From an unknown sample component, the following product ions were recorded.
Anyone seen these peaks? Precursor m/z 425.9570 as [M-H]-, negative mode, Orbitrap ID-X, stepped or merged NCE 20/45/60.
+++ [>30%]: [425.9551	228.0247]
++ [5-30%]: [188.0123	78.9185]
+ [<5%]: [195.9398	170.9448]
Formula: C15H8BrF6NO2
Smiles: O=C(Nc1cc(C(F)(F)F)ccc1C(F)(F)F)c1cc(Br)ccc1O
